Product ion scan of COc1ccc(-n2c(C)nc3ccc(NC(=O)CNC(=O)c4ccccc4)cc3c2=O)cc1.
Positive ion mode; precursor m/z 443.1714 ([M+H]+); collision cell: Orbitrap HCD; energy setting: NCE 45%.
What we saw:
105.033:1000
133.076:181
134.060:89
282.124:887
294.124:63
308.103:36
386.151:55
443.171:42
